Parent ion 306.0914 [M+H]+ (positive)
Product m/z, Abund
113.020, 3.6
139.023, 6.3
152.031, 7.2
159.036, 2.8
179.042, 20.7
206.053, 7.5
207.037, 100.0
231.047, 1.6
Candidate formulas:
C12H9F2N7O (+1.5 ppm), C17H11F4N (+4.5 ppm), C11H14ClF2N5O (-4.5 ppm), C10H19F3NO2PS (+4.9 ppm), C7H15F3N5O3P (-7.7 ppm); 52 CHNOPSFCl formulas within 10 ppm
Which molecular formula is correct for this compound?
C12H9F2N7O
Which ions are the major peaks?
207.037 C10H5F2N2O+; 206.053 C10H6F2N3+; 179.042 C9H5F2N2+; 113.020 C6H3F2+
What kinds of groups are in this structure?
amide, benzene ring, pyrazole, aryl fluoride
Tentative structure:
O=C(NCc1nnn[nH]1)c1ccn(-c2c(F)cccc2F)n1
Instrument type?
Bruker timsTOF Pro 2
Collision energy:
40 eV
Collision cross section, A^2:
168.6
